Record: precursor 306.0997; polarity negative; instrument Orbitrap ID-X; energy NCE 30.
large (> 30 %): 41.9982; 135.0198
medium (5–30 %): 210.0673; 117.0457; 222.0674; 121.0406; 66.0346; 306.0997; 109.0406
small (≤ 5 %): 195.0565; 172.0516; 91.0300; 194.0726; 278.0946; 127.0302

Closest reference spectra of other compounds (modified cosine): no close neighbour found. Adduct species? [M-H]-. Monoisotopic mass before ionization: 307.1069. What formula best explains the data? C16H13N5O2. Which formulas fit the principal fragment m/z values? 222.0674 C13H8N3O-; 210.0673 C12H8N3O-; 121.0406 C6H5N2O-; 117.0457 C7H5N2-; 41.9982 CNO-. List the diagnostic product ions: 41.9982 = cyanate. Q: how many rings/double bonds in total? 13. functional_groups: amide; nitrile; benzene ring. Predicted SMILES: Cc1nc(Cn2cccc2C(=O)Nc2cccc(C#N)c2)no1. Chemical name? N-(3-cyanophenyl)-1-[(5-methyl-1,2,4-oxadiazol-3-yl)methyl]-1H-pyrrole-2-carboxamide.
